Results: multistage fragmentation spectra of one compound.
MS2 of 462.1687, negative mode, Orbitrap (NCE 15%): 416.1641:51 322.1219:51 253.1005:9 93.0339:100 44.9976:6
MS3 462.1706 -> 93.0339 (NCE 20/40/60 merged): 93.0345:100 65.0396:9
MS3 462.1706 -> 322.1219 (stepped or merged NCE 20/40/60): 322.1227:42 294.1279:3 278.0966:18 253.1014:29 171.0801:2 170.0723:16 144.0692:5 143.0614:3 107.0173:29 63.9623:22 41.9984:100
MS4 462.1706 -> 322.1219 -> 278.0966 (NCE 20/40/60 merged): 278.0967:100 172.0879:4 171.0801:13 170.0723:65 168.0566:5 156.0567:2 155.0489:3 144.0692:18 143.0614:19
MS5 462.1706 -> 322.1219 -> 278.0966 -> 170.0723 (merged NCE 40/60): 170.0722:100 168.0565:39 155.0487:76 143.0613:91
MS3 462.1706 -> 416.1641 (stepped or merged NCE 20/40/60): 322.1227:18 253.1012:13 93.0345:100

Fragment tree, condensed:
C22H28N3O6S- -(C16H23N3O5S)-> C6H5O-
C22H28N3O6S- -(C7H8O3)-> C15H20N3O3S- -(C2H4O)-> C13H16N3O2S- -(C3H8O2S)-> C10H8N3-
C22H28N3O6S- -(CH2O2)-> C21H26N3O4S-
Adduct: [M+HCOO]-
Formula: C21H27N3O4S
Smiles: CCCS(=O)(=O)N1CCc2ccc(NC(=O)NCCOc3ccccc3)cc2C1
